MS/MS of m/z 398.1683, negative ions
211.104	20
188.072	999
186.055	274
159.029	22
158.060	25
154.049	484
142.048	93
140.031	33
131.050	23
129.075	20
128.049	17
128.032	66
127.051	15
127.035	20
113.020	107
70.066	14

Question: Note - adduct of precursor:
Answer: [M-H]-
Question: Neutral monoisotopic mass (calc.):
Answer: 399.1758
Question: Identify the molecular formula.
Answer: C22H23F2N3O2
Question: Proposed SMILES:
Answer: CN1CC(C(=O)N2CCCN(c3ccc(F)c(F)c3)CC2)c2ccccc2C1=O
Question: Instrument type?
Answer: Bruker timsTOF Pro 2
Question: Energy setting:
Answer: 40 eV
Question: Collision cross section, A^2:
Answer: 195.0
